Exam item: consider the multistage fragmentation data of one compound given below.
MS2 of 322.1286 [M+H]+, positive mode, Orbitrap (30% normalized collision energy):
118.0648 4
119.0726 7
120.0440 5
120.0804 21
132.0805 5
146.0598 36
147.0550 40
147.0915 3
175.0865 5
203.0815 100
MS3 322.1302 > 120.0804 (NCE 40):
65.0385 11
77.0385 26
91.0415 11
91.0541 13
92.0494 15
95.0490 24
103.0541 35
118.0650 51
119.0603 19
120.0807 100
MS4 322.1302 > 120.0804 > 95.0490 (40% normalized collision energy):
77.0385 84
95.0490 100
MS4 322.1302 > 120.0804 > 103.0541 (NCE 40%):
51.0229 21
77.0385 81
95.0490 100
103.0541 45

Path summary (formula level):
C17H16N5O2+ -(C9H6N4O2)-> C8H10N+ -(H3N)-> C8H7+
Question: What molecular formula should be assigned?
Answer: C17H15N5O2
Question: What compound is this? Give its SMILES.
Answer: O=C(Cn1nnn(-c2ccccc2)c1=O)N1CCc2ccccc21
